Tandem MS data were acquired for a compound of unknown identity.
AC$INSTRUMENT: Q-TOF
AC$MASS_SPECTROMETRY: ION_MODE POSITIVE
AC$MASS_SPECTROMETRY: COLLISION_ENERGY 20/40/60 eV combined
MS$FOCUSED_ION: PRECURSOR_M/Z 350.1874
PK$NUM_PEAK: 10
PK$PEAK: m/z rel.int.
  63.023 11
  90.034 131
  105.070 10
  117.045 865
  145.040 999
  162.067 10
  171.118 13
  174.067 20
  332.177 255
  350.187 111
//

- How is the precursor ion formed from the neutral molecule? [M+H]+
- What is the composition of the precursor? C21H24N3O2+
- What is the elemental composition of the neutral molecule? C21H23N3O2
- From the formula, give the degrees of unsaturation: 12
- Translate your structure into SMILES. c1(CC2CCN(C(=O)c3cc4cccn4cn3)CC2)ccccc1CO
